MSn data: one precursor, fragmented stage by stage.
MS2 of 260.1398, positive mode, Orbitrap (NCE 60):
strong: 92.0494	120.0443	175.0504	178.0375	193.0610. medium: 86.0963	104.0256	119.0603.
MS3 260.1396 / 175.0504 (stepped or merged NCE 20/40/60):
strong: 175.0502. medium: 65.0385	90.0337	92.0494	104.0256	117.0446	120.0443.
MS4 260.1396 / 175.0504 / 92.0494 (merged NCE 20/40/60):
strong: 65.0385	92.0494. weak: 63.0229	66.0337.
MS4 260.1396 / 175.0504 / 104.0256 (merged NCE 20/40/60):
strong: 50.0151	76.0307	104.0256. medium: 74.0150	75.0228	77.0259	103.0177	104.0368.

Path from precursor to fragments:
C14H18N3O2+, minus C5H11N gives C9H7N2O2+, minus C3HNO2 gives C6H6N+
adduct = [M+H]+
formula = C14H17N3O2
smiles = c12cccc(OC)c1[nH]nc2C(=O)N1CCCCC1
